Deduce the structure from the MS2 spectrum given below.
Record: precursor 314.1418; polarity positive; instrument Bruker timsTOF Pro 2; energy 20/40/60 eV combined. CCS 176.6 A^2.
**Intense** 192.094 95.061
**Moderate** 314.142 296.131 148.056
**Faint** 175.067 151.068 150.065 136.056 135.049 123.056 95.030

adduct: [M+H]+
neutral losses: H2O (water) to 296.131
formula: C16H16FN5O
rdbe: 11
smiles: Cc1cc(CC(=O)Nc2cc(C)n(-c3cccc(F)c3)n2)n[nH]1
